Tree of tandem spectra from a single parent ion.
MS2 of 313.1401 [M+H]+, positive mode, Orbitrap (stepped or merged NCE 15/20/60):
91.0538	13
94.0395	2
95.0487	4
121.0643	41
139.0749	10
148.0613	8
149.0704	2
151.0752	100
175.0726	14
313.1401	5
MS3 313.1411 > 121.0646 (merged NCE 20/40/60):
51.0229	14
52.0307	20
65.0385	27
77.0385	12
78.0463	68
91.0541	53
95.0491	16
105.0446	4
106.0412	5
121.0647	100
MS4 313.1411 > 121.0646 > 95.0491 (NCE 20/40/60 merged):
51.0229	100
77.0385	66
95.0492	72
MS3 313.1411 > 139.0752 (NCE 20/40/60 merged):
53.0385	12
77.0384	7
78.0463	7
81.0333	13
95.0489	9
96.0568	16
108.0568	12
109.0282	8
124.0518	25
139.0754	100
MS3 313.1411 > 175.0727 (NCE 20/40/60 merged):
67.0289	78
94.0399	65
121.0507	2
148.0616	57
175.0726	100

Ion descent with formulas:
C15H17N6O2+ -(C7H8N6O)-> C8H9O+ -(C2H2)-> C6H7O+
C15H17N6O2+ -(C7H6N6)-> C8H11O2+
C15H17N6O2+ -(C8H10O2)-> C7H7N6+
formula: C15H16N6O2
smiles: COc1ccc(CNc2cc(-n3cncn3)ncn2)c(OC)c1
